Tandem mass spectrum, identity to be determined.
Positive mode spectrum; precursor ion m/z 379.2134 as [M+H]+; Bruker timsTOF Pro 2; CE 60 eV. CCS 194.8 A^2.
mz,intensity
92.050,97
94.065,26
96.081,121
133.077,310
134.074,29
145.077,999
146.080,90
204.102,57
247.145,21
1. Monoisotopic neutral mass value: 378.2056
2. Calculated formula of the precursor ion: C22H27N4O2+
3. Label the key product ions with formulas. 145.077 C9H9N2+, 133.077 C8H9N2+, 96.081 C6H10N+
4. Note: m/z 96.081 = C6H10N+
5. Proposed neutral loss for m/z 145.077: C13H18N2O2
6. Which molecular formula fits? C22H26N4O2
7. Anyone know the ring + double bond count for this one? 12
8. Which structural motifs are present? amide; methoxy; tertiary amine; benzene ring; pyridine; piperidine; imidazole
9. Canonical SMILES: COc1ccccc1NC(=O)C1CCN(Cc2cnc3ccc(C)cn23)CC1
10. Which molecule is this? N-(2-methoxyphenyl)-1-({6-methylimidazo[1,2-a]pyridin-3-yl}methyl)piperidine-4-carboxamide
